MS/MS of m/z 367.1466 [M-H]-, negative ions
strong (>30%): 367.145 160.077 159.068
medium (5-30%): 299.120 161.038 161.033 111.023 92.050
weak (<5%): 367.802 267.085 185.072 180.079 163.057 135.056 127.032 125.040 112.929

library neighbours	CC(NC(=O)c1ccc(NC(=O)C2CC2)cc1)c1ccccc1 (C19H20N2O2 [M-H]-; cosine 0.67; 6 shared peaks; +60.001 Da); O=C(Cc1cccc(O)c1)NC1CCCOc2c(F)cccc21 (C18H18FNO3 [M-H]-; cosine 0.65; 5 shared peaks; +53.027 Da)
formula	C21H21FN2O3
groups	amide, benzene ring, aryl fluoride
smiles	O=C(NC1CCCOc2c(F)cccc21)c1ccc(NC(=O)C2CC2)cc1
instrument	Bruker timsTOF Pro 2
collision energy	40 eV
ccs	214.8
